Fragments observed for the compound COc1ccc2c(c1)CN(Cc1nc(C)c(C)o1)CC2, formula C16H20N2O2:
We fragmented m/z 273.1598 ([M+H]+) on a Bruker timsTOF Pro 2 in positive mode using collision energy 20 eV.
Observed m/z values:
176.108[100.0]; 273.161[30.3]; 110.060[25.9]; 164.108[20.2]; 162.092[4.0]
